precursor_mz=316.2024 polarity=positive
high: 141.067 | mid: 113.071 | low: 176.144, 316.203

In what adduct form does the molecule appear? [M+H]+. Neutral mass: 315.1947. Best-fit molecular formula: C18H25N3O2. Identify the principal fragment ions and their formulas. 141.067 C6H9N2O2+, 113.071 C5H9N2O+. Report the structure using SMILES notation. O=C(CN1CCCNC1=O)NC1CCCC1Cc1ccccc1. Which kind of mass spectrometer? Bruker timsTOF Pro 2. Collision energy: 20 eV. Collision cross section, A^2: 174.5.
